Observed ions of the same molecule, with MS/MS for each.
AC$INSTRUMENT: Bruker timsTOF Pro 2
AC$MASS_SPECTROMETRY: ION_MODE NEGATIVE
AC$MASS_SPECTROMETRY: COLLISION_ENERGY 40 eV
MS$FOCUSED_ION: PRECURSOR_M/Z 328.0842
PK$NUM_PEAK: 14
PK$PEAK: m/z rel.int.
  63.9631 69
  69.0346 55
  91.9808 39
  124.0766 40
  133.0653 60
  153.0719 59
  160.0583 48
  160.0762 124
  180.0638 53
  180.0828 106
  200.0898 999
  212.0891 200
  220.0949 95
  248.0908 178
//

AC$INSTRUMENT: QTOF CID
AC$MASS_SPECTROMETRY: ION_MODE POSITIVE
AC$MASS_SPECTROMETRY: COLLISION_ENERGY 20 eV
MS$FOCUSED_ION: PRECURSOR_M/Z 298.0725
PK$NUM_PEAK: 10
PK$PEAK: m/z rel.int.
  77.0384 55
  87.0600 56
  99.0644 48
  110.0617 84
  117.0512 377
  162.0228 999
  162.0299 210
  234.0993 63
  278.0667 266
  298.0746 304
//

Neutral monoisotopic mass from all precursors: 329.0915 from 328.0842 as [M-H]-, 329.0914 from 298.0725 as [M+H-CH3OH]+.
Question: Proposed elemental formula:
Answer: C12H18F3NO4S
Question: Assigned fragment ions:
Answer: from the [M-H]- precursor, 91.9808 CH2NO2S-, 69.0346 C4H5O-, 63.9631 O2S-
Question: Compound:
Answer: methyl 1-[({[3-(trifluoromethyl)cyclobutyl]methyl}sulfamoyl)methyl]cyclopropane-1-carboxylate
Question: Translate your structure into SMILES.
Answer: COC(=O)C1(CS(=O)(=O)NCC2CC(C(F)(F)F)C2)CC1
